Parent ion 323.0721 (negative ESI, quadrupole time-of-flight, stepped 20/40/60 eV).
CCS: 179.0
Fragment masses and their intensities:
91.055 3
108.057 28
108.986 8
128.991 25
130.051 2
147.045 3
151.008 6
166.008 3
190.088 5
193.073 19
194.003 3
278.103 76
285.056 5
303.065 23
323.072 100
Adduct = [M-H]-
Neutral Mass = 324.0789
Candidate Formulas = C14H14ClFN4O2 (+1.4 ppm), C14H16F4O2S (-4.1 ppm), C14H23Cl2O2P (-5.8 ppm), C9H14F2N6O3S (-6.9 ppm); 86 CHNOPSFCl formulas within 10 ppm
Formula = C14H14ClFN4O2
Fragments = 303.065 C14H12ClN4O2-, 193.073 C8H9N4O2-, 190.088 C11H12NO2-, 128.991 C6H3ClF-, 108.057 C5H6N3-
Smiles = O=C(NCC1CCC(c2ncn[nH]2)O1)c1ccc(Cl)cc1F
